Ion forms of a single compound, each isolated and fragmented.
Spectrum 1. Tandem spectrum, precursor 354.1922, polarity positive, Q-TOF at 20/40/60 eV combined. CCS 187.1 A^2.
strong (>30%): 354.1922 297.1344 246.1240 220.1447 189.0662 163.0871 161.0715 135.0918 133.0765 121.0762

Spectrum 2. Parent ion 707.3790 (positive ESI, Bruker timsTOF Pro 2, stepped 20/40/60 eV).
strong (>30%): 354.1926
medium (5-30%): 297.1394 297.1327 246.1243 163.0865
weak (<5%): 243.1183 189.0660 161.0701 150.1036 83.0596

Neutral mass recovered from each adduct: 353.1849 from 354.1922 as [M+H]+; 353.1859 from 707.3790 as [2M+H]+.
Question: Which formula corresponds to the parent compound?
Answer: C19H23N5O2
Question: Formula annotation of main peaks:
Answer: from the [2M+H]+ precursor, 354.1926 C19H24N5O2+, 246.1243 C13H16N3O2+, 189.0660 C10H9N2O2+, 163.0865 C9H11N2O+, 161.0701 C9H9N2O+
Question: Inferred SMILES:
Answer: Cc1ncccc1NC(=O)C1CCC(=O)N(C2CC2)C1c1nccn1C
